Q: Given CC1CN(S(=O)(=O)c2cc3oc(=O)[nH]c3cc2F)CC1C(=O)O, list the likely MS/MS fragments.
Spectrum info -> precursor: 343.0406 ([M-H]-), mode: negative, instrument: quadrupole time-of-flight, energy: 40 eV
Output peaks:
343.0416 = 3; 299.0511 = 27; 279.0468 = 7; 242.9875 = 3; 231.0766 = 7; 230.9890 = 12; 215.9769 = 16; 214.9694 = 6; 199.0494 = 2; 196.9781 = 9; 179.0256 = 6; 176.0217 = 5; 167.0022 = 3; 152.0151 = 52; 151.0076 = 100; 149.0118 = 10; 133.0167 = 29; 132.0089 = 3
Ion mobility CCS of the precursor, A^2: 170.6
